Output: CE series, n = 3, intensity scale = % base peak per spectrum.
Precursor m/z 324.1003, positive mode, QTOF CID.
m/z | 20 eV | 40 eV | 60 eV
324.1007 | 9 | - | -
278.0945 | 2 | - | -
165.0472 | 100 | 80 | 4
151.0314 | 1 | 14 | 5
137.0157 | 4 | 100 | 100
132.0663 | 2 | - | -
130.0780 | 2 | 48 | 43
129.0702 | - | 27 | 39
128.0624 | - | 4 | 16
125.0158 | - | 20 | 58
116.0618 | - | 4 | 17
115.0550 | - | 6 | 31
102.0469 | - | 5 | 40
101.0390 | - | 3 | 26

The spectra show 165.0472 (C10H10Cl+) as the strongest signal at low energy, with 137.0157 (C8H6Cl+) taking its place at high energy.
Adduct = [M+H]+
Formula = C16H18ClNO4
Smiles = O=C(O)C1CN(C(=O)C2(c3ccc(Cl)cc3)CCC2)CCO1
